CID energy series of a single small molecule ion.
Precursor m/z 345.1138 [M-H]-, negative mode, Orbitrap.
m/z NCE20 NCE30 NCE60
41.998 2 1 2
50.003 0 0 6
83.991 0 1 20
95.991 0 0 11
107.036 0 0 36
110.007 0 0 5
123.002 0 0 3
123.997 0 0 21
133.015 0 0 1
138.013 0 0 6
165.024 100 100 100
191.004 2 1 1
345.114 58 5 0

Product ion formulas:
165.024 C6H5N4S-; 107.036 C4H3N4-; 83.991 C3H2NS-
What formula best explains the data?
C15H18N6O2S
Structural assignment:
O=C1CCC(NC(=O)Nc2cn[nH]c2-c2nccs2)C2(CCC2)N1
